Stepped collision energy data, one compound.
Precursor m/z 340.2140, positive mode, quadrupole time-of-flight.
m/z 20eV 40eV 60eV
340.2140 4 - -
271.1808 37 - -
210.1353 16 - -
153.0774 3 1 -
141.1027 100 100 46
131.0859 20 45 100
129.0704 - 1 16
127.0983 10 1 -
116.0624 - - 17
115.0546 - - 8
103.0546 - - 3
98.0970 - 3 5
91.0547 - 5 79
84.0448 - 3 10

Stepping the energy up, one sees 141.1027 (C7H13N2O+) lose its lead to 131.0859 (C10H11+).
- Adduct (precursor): [M+H]+
- Chemical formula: C19H25N5O
- Proposed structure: CC(Cn1cncn1)NC(=O)N(C1CC1)C1CCCc2ccccc21
